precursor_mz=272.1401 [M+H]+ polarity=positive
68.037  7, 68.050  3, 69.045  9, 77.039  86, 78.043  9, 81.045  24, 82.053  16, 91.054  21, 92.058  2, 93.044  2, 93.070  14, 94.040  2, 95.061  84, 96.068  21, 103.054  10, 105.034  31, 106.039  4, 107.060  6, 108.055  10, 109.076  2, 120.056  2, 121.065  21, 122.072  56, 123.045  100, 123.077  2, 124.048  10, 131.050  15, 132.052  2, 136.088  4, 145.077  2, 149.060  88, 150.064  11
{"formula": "C15H17N3O2", "precursor_ion": "C15H18N3O2+", "fragments": "149.060 C9H9O2+; 123.045 C7H7O2+; 122.072 C6H8N3+; 105.034 C7H5O+; 95.061 C5H7N2+; 91.054 C7H7+; 81.045 C4H5N2+; 77.039 C6H5+", "diagnostic_ions": "91.054 = benzyl/tropylium; 77.039 = phenyl", "rdbe": "9", "groups": "tertiary amine; benzene ring; imidazole", "smiles": "c1cn2c(n1)CN(Cc1ccc3c(c1)OCCO3)CC2", "instrument": "Bruker timsTOF Pro 2", "collision_energy": "60 eV", "ccs": "165.8"}
